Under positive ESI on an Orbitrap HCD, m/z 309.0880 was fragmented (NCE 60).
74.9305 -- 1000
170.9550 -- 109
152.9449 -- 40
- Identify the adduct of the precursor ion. [M+Na]+
- So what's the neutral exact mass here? 286.0987
- What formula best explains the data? C12H18N2O4S
